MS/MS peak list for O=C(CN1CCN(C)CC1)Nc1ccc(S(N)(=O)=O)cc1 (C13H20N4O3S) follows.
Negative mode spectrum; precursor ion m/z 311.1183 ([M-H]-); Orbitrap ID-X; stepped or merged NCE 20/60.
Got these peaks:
**> 30 %** 311.118
**5–30 %** 181.991, 77.965, 92.050, 171.023, 78.973, 79.981, 232.145
